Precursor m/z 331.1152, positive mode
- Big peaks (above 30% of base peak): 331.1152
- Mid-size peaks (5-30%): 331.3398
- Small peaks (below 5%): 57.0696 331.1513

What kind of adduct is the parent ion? [M+Na]+
Mass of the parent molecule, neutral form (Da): 308.1260
Possible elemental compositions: C16H20O6 (0.0 ppm), C10H13FN10O (+0.6 ppm), C17H16N4O2 (-4.4 ppm); 20 CHNOPSFCl formulas within 5 ppm
Formula: C16H20O6
Formula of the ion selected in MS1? C16H20NaO6+
Anyone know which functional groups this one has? phenol, methoxy, benzene ring
Enter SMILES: COCCOCCc1c(C)c2cc(OC)c(O)cc2oc1=O
Which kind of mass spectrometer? Orbitrap ID-X
Which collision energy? stepped or merged NCE 20/45/60
